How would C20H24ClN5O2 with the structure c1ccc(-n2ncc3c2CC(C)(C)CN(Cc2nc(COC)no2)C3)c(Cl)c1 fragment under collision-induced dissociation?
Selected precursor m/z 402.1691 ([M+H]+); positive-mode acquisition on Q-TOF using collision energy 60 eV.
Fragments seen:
    170.084:100.0 (C11H10N2+)
    245.084:43.9 (C14H14ClN2+)
    143.073:42.7
    209.108:37.4 (C14H13N2+)
    195.092:27.8 (C13H11N2+)
    229.054:25.6 (C13H10ClN2+)
    230.060:23.3
    182.090:21.7
    210.115:21.0
    169.078:20.8
    183.097:18.9
    205.054:16.8 (C11H10ClN2+)
Collision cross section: 196.1
